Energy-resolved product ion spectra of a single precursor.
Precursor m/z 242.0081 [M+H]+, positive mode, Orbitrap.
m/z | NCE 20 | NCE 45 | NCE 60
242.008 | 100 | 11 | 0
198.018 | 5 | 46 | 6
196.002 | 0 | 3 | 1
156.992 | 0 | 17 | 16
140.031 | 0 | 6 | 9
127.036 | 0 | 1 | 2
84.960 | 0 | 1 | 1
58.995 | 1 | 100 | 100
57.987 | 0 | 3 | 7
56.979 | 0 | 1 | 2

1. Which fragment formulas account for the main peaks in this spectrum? 198.018 C9H6F2NS+
2. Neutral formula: C10H5F2NO2S
3. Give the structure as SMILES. Fc1ccc(-c2ncc(C(=O)O)s2)cc1F
